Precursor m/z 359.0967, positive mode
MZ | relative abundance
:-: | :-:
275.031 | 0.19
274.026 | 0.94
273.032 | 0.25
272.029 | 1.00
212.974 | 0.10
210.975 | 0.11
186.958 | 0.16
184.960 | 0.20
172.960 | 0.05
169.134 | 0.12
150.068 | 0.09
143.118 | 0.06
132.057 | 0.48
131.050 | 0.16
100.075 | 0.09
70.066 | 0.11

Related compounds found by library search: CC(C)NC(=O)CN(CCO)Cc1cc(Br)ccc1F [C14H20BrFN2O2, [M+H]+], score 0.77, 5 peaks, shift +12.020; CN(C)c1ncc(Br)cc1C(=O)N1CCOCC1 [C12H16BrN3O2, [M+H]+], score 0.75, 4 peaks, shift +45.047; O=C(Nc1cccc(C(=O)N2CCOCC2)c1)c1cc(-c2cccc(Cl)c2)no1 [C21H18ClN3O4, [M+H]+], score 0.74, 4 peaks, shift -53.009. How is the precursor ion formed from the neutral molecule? [M+H]+. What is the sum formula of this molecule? C15H23BrN2O3. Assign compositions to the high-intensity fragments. 272.029 C11H15BrNO2+, 184.960 C7H6BrO+, 132.057 C9H8O+. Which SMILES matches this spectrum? C(C)(C)NC(=O)CN(C)CC(O)COc1cccc(Br)c1. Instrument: Bruker timsTOF Pro 2. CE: 40 eV. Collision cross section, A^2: 181.1.
